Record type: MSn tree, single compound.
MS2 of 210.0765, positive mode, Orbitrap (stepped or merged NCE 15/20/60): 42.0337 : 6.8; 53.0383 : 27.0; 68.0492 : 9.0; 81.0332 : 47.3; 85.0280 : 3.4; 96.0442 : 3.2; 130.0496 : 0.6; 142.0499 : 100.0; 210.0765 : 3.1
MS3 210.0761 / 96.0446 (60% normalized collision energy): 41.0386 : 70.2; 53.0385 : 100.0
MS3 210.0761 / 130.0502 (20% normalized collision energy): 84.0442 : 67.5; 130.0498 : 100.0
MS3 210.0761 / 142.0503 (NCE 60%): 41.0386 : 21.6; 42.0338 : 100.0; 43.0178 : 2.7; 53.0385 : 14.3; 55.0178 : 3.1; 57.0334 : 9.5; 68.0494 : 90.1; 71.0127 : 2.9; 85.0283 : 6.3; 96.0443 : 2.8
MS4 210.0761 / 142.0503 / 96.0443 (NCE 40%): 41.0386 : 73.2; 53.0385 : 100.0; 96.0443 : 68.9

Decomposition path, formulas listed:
C10H12NO4+, minus C5H6O3 gives C5H6NO+
C10H12NO4+, minus C5H4O gives C5H8NO3+
C10H12NO4+, minus C4H4O gives C6H8NO3+, minus CH2O2 gives C5H6NO+
Adduct	[M+H]+
Formula	C10H11NO4
Class	Organoheterocyclic compounds / Pyrrolidines
Smiles	O=C(O)C1CC(=O)N(Cc2ccco2)C1
